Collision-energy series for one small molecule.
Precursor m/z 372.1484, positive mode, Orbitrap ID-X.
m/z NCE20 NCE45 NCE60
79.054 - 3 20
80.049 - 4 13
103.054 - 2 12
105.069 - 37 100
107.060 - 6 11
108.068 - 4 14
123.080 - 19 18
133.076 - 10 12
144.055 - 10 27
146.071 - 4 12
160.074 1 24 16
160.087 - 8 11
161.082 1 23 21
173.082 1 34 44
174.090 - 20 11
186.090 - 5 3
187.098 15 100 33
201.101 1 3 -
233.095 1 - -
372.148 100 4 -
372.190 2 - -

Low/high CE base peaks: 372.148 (C18H22N5O2S+) / 105.069 (C8H9+).
1. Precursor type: [M+H]+
2. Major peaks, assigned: 187.098 C10H11N4+; 173.082 C9H9N4+; 161.082 C8H9N4+; 160.074 C8H8N4+; 146.071 C8H8N3+; 107.060 C6H7N2+; 105.069 C8H9+; 103.054 C8H7+
3. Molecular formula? C18H21N5O2S
4. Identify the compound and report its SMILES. Cc1ccc(C)c(S(=O)(=O)NCCNc2ccc(-n3cccc3)nn2)c1
